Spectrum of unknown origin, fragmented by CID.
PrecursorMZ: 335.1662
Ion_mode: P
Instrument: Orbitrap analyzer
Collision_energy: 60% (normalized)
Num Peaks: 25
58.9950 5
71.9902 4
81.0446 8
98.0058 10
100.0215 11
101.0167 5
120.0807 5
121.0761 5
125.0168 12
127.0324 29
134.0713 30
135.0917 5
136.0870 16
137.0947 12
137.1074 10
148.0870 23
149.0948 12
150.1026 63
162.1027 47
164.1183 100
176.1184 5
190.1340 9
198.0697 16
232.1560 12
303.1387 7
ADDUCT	[M+H]+
NEUTRAL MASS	334.1576
PRECURSOR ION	C15H23N6OS+
FRAGMENTS	198.0697 C8H12N3OS+; 164.1183 C9H14N3+; 162.1027 C9H12N3+; 150.1026 C8H12N3+; 148.0870 C8H10N3+; 137.0947 C7H11N3+; 136.0870 C7H10N3+; 134.0713 C7H8N3+
FORMULA	C15H22N6OS
RDBE	8
GROUPS	methoxy, piperazine, pyrimidine
SMILES	CCc1c(C)ncnc1N1CCN(c2nc(COC)ns2)CC1
